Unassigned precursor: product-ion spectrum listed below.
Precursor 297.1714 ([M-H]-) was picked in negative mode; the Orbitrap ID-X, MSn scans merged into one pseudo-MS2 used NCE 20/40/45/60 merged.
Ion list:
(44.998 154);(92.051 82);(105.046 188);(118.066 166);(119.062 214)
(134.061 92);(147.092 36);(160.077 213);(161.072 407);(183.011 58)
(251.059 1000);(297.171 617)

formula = C17H22N4O
smiles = CC(=O)Nc1cccc(C(C)NCc2cnc3n2CCC3)c1
